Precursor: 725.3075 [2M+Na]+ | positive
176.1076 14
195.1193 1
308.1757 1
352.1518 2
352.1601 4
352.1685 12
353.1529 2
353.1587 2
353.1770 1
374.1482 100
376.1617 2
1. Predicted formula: C20H21N3O3
2. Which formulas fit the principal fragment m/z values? 374.1482 C20H21N3NaO3+, 176.1076 C11H14NO+
3. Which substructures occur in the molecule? ester, aniline nitrogen, benzene ring
4. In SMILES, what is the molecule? CCN(CC)c1ccc(C(=O)OCc2nnc(-c3ccccc3)o2)cc1
5. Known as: (5-phenyl-1,3,4-oxadiazol-2-yl)methyl 4-(diethylamino)benzoate
6. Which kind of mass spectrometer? Bruker timsTOF Pro 2
7. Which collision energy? 40 eV
8. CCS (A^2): 272.4
